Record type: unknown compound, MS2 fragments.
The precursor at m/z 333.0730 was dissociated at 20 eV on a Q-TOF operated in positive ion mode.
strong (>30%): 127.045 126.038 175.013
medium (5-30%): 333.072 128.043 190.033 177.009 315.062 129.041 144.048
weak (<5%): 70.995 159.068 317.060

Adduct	[M+H]+
Neutral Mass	332.0653
Precursor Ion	C16H17N2O2S2+
Fragments	315.062 C16H15N2OS2+; 190.033 C10H8NOS+; 175.013 C6H9NOS2+; 127.045 C6H9NS+; 126.038 C6H8NS+
Neutral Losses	H2O (water) to 315.062
Formula	C16H16N2O2S2
Rdbe	10
Groups	benzene ring; thiazole
Name	5-{[(2-ethyl-1,3-thiazol-4-yl)methanesulfinyl]methyl}-3-phenyl-1,2-oxazole
Smiles	CCc1nc(CS(=O)Cc2cc(-c3ccccc3)no2)cs1
